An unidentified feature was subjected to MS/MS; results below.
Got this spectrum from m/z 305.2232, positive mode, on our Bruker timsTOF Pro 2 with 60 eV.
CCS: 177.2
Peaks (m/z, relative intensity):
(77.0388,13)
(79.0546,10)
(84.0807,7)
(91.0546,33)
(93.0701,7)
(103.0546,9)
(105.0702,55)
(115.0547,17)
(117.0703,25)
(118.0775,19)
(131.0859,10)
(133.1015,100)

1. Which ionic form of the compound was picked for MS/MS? [M+H]+
2. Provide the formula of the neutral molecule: C18H28N2O2
3. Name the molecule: 3-(ethoxymethyl)-N-[(2,4,6-trimethylphenyl)methyl]pyrrolidine-1-carboxamide
4. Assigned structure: CCOCC1CCN(C(=O)NCc2c(C)cc(C)cc2C)C1
